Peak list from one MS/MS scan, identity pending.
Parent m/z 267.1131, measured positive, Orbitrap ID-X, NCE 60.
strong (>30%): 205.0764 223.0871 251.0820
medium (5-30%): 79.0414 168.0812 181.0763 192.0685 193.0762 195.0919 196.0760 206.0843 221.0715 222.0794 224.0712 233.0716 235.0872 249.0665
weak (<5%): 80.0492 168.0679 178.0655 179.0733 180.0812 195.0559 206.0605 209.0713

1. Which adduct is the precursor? [M+H]+
2. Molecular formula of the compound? C16H14N2O2
3. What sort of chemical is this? Benzenoids > Benzene and substituted derivatives
4. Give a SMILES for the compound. COc1ccc(C=C(C#N)c2cccnc2)cc1OC
